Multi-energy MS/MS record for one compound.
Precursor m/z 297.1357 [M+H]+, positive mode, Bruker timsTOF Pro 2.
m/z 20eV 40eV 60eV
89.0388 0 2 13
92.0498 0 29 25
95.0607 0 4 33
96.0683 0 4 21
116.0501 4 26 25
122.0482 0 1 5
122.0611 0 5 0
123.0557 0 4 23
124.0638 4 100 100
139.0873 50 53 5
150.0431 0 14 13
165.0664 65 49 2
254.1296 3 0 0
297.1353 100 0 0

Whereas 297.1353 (C16H17N4O2+) is the most intense fragment under gentle conditions, 124.0638 (C6H8N2O+) prevails under harsh ones.
1. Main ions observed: 165.0664 C8H9N2O2+, 150.0431 C7H6N2O2+, 139.0873 C7H11N2O+, 124.0638 C6H8N2O+, 123.0557 C6H7N2O+, 116.0501 C8H6N+, 96.0683 C5H8N2+, 95.0607 C5H7N2+
2. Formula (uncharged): C16H16N4O2
3. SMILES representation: O=C(NCc1cccc(C#N)c1)Nc1nc(C)ccc1OC
